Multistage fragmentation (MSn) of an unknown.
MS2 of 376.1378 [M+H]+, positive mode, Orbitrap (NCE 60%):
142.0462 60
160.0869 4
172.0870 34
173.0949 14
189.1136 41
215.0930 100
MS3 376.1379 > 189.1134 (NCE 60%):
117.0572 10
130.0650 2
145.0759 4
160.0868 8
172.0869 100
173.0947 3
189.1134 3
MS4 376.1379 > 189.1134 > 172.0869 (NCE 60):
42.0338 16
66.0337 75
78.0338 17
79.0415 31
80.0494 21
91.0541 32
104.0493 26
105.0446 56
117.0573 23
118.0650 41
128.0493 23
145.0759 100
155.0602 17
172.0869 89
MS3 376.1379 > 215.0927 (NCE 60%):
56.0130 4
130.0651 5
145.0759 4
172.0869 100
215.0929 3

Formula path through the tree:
C18H17F3N5O+ -(C8H4F3NO)-> C10H13N4+ -(H3N)-> C10H10N3+
C18H17F3N5O+ -(C7H6F3N)-> C11H11N4O+
formula	C18H16F3N5O
smiles	Cn1nc(-c2cccnc2)cc1CNC(=O)Nc1ccc(C(F)(F)F)cc1
